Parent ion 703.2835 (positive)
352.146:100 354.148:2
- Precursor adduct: [2M+H]+
- From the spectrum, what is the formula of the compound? C20H18FN3O2
- MS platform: Bruker timsTOF Pro 2
- Collision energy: 20 eV
